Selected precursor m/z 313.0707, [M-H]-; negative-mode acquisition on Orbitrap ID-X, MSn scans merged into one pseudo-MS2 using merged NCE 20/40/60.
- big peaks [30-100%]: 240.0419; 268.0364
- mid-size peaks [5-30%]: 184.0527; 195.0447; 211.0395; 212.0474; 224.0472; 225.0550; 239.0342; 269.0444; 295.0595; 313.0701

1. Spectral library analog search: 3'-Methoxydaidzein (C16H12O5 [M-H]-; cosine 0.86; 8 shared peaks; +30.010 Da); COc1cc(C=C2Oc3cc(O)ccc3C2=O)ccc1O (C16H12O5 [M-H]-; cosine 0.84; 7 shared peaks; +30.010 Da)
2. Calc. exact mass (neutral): 314.0790
3. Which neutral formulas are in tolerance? C11H15N4O5P (-0.1 ppm), C7H16Cl2N8O2 (+2.1 ppm), C17H14O6 (-3.4 ppm), C6H15F4N4O4P (+4.0 ppm), C13H11ClN8 (-4.9 ppm); 36 CHNOPSFCl formulas within 5 ppm
4. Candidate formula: C17H14O6
5. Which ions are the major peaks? 268.0364 C15H8O5-; 240.0419 C14H8O4-; 224.0472 C14H8O3-
6. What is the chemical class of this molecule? Anthracenes / Anthraquinones
7. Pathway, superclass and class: Polyketides; Polycyclic aromatic polyketides
8. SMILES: c12cc(O)cc(O)c1C(=O)c1c(O)cc(CC(C)O)cc1C2=O
9. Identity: 1,3,8-trihydroxy-6-[(2S)-2-hydroxypropyl]anthracene-9,10-dione
